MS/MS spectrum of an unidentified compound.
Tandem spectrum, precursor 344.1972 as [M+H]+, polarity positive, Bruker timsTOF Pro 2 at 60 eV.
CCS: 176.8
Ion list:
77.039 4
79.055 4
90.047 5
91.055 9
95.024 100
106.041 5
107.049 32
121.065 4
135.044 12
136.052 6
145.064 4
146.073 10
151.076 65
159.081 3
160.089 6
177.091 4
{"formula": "C19H25N3O3", "smiles": "C(CC1CCCCN1C(=O)c1cnc[nH]1)c1ccc(OC)c(OC)c1"}
